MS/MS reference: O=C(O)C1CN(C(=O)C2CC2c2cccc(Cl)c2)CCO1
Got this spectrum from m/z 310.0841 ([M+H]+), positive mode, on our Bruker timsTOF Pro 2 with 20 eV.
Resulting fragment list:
179.0267(999) C10H8ClO+
144.0581(361)
132.0664(302) C5H10NO3+
310.0850(216) C15H17ClNO4+
264.0790(96) C14H15ClNO2+
86.0609(78) C4H8NO+
143.0500(37) C10H7O+
130.0508(37) C5H8NO3+
151.0319(21) C9H8Cl+
